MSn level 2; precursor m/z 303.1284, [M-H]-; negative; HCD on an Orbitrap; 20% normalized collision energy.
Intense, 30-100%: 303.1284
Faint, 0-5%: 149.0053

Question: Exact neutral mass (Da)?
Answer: 304.1358
Question: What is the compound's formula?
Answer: C15H20N4OS
